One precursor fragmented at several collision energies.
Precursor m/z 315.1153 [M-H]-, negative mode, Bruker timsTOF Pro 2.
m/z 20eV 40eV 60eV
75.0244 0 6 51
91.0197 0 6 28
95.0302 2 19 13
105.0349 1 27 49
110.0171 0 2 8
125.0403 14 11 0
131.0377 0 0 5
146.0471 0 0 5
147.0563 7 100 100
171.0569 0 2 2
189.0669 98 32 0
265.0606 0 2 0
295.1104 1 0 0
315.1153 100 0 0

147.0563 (C8H7N2O-) becomes the base peak at high energy, while 315.1153 (C17H16FN2O3-) holds that role at low energy.
- Give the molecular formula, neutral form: C17H17FN2O3
- Structure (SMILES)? COc1cccc(C(=O)Nc2cccc(NC(C)=O)c2C)c1F
